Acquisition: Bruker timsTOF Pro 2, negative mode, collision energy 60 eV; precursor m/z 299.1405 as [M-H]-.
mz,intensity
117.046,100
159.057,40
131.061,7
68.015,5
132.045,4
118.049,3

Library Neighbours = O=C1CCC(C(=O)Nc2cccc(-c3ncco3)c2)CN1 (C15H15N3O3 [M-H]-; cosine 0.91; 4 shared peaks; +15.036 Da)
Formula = C17H20N2O3
Precursor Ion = C17H19N2O3-
Groups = amide; alcohol; benzene ring
Smiles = O=C(CC1(O)CCCCC1)Nc1cccc(-c2ncco2)c1
